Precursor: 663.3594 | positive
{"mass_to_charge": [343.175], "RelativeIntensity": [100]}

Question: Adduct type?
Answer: [2M+Na]+
Question: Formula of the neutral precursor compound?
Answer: C16H24N4O3
Question: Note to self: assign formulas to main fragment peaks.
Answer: 343.175 C16H24N4NaO3+
Question: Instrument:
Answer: Bruker timsTOF Pro 2
Question: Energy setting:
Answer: 20 eV
Question: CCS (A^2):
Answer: 249.8
